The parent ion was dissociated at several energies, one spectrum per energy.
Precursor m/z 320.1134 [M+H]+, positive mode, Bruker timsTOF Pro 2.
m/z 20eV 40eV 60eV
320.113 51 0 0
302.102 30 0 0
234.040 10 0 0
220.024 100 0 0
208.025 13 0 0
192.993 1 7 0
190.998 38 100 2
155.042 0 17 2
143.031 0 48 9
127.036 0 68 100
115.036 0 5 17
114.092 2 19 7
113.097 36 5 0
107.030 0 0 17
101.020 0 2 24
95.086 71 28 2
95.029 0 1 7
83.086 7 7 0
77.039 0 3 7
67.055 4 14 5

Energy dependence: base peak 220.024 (C8H8F2NO2S+) at low CE -> 127.036 (C7H5F2+) at high CE.
Determine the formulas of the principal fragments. 302.102 C14H18F2NO2S+; 234.040 C9H10F2NO2S+; 220.024 C8H8F2NO2S+; 208.025 C7H8F2NO2S+; 190.998 C7H5F2O2S+; 127.036 C7H5F2+; 115.036 C6H5F2+; 114.092 C6H12NO+. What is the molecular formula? C14H19F2NO3S. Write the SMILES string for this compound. Cc1cc(F)c(S(=O)(=O)NC(C)CC2CCOC2)cc1F.
